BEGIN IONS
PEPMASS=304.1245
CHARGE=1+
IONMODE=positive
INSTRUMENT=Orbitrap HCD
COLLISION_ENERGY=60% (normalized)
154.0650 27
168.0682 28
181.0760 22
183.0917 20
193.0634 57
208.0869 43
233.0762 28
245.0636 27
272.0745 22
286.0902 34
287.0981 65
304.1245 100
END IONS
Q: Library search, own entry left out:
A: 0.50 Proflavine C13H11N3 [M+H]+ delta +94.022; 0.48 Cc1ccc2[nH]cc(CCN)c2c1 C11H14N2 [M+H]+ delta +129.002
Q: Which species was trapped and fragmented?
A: [M+H]+
Q: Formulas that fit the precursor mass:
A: C13H22ClN3OS (0.0 ppm), C19H14FN3 (+0.2 ppm), C16H15F2N3O (-3.6 ppm), C9H20F2N3O4P (+4.2 ppm), C8H17ClF3N7 (-4.6 ppm); 17 CHNOPSFCl formulas within 5 ppm
Q: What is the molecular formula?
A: C19H14FN3
Q: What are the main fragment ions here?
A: 287.0981 C19H12FN2+; 286.0902 C19H11FN2+; 208.0869 C13H10N3+; 193.0634 C12H7N3+; 168.0682 C11H8N2+
Q: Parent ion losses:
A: H3N (ammonia) to 287.0981
Q: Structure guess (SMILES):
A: Cc1ccc(-c2cc(-c3ccc(F)cc3)nc(N)c2C#N)cc1
